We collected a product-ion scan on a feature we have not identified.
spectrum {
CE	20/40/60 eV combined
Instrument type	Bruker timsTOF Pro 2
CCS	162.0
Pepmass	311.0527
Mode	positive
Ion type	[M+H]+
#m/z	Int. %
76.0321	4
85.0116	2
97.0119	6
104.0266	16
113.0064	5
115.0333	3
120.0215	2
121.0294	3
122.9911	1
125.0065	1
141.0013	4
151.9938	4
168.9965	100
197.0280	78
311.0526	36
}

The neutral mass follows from [M+H]+ as 311.0527 - 1.0073 = 310.0454 Da.
formula_candidates=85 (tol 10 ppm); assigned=C13H14N2O3S2; error=+2.7 ppm; rdbe=8
Interpretation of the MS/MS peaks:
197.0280 C9H9O3S+, loss of C4H6N2S
168.9965 C7H5O3S+, loss of C6H10N2S
113.0064 C5H5OS+, loss of C8H10N2O2S
104.0266 C7H4O+, loss of C6H11N2O2S2
97.0119 C5H5S+, loss of C8H10N2O3S
The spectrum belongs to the C13H14N2O3S2 compound c1(S(=O)(=O)CC)ccccc1C(=O)N=c1sccn1C.
